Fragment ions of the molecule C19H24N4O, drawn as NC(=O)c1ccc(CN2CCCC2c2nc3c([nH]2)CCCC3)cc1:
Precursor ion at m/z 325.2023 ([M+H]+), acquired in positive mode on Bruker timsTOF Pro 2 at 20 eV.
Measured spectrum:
123.092: 41
134.060: 3
163.124: 5
175.123: 5
203.119: 100
325.203: 97
